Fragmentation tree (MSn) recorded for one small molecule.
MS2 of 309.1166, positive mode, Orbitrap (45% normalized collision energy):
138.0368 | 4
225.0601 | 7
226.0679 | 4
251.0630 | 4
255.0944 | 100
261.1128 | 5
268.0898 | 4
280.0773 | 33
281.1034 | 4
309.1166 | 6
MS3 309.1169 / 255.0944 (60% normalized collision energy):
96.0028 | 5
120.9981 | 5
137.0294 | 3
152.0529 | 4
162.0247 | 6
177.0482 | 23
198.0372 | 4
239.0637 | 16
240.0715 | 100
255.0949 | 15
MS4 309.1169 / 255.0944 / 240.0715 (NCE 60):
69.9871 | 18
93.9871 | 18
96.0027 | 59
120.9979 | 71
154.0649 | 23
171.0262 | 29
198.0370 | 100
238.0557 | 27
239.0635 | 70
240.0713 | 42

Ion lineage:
C17H17N4S+, minus C2H2N2 gives C15H15N2S+, minus CH3 gives C14H12N2S+
Ion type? [M+H]+
What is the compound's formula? C17H16N4S
Candidate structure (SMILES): CCc1cc2c(s1)-n1c(C)nnc1CN=C2c1ccccc1
Assigned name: Deschloroetizolam
